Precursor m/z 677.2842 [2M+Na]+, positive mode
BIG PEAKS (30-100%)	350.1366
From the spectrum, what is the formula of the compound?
C19H21NO4
Main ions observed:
350.1366 C19H21NNaO4+
Instrument:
Bruker timsTOF Pro 2
Which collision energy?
40 eV
Collision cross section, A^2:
252.1
